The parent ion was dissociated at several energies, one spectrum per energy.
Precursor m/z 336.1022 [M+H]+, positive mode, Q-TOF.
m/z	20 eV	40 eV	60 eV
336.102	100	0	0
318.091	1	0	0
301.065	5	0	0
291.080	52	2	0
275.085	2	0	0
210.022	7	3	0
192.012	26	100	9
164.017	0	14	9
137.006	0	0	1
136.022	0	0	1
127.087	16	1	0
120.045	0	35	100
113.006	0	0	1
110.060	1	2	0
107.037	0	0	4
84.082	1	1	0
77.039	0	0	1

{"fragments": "291.080 C14H15N2O3S+, 192.012 C9H6NO2S+, 164.017 C8H6NOS+, 127.087 C6H11N2O+", "formula": "C15H17N3O4S", "name": "3-hydroxy-1-[2-(5-methylfuran-2-yl)-1,3-thiazole-4-carbonyl]piperidine-3-carboxamide", "smiles": "Cc1ccc(-c2nc(C(=O)N3CCCC(O)(C(N)=O)C3)cs2)o1"}
